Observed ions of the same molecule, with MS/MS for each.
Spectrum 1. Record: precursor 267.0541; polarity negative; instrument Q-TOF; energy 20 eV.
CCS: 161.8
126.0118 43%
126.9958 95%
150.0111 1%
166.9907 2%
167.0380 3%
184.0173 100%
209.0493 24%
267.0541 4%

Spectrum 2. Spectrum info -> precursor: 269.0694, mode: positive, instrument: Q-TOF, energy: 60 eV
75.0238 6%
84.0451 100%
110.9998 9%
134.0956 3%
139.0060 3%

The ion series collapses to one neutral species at 268.0614 from 267.0541 as [M-H]-, 268.0621 from 269.0694 as [M+H]+.
Formula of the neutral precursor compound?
C12H13ClN2O3
Determine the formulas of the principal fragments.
from the [M-H]- precursor, 209.0493 C10H10ClN2O-; 184.0173 C8H7ClNO2-; 126.9958 C6H4ClO-
Give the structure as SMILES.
O=C1CC(NC(=O)COc2ccc(Cl)cc2)CN1
